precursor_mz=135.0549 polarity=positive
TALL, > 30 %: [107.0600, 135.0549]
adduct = [M+H-H2O]+
neutral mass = 152.0586
candidate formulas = C7H8N2O2 (-2.6 ppm)
formula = C7H8N2O2
smiles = O=C(O)CCc1cnccn1
name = 3-(Pyrazin-2-yl)propanoic acid
instrument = Orbitrap ID-X
collision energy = NCE 20
